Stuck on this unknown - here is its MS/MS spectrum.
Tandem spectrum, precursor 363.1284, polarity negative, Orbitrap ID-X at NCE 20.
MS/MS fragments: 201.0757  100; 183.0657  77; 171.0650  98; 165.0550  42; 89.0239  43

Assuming [M-H]-, subtracting the adduct gives 363.1284 + 1.0073 = 364.1357 Da for the neutral.
Candidates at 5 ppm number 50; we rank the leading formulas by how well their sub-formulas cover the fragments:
C12H16N10O4 +0.2 ppm, 100%
C19H24O5S +3.4 ppm, 100%
C15H24O10 -3.5 ppm, 100%
Parsimony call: C15H24O10 (-3.5 ppm, RDBE 4) beats C12H16N10O4, which covers the fragments equally but needs more heteroatom kinds.
Consistent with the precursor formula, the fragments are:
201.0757 C9H13O5-, loss of an anhydrohexose (C6H10O5)
183.0657 C9H11O4-, loss of a hexose (C6H12O6)
171.0650 C8H11O4-, loss of C7H12O6
165.0550 C9H9O3-, loss of C6H14O7
89.0239 C3H5O3-, loss of C12H18O7
Matched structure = Dihydrocatalpol, C15H24O10, OC1C(O)C(CO)OC(OC2OCCC3C(O)C4OC4(CO)C23)C1O
Any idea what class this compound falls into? Organooxygen compounds
